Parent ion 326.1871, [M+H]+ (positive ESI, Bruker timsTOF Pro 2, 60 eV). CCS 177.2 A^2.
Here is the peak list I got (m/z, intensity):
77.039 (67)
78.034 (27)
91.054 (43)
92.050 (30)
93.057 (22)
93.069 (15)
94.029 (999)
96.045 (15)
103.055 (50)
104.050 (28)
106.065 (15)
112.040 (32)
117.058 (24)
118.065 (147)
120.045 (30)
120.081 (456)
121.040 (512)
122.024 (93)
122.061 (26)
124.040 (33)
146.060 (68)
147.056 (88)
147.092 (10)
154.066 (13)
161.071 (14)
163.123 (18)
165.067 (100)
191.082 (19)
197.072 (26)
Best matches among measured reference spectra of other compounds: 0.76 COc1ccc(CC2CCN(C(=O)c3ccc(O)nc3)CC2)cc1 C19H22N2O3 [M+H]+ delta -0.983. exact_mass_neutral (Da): 325.1790. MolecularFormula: C19H23N3O2. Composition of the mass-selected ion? C19H24N3O2+. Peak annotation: 121.040 C6H5N2O+, 120.081 C8H10N+, 94.029 C5H4NO+. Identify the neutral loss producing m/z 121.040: C13H19NO. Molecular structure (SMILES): CC(C)Oc1cccnc1C(=O)N1CCN(c2ccccc2)CC1.
